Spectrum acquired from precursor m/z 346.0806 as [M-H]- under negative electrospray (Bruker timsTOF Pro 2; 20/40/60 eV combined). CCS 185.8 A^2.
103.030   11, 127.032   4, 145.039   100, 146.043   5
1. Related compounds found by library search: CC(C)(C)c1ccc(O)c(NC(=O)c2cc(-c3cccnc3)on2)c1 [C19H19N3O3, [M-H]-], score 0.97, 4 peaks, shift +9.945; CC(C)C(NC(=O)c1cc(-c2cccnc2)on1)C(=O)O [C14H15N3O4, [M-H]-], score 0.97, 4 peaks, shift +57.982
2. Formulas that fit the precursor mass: C17H12F3N3O2 (-0.8 ppm), C12H13ClF3N7 (+1.6 ppm), C11H23ClNO7P (-6.3 ppm), C13H8F3N9 (+6.9 ppm); 85 CHNOPSFCl formulas within 10 ppm
3. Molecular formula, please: C17H12F3N3O2
4. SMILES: O=C(NC(c1ccccc1)C(F)(F)F)c1cc(-c2cccnc2)on1
